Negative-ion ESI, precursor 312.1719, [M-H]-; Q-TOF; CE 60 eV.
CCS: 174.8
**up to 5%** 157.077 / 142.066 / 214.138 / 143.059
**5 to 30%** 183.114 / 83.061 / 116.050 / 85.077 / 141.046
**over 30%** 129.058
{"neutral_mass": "313.1790", "formula": "C18H23N3O2", "smiles": "O=C(O)C1(CN2CCN(Cc3cc4ccccc4[nH]3)CC2)CC1"}
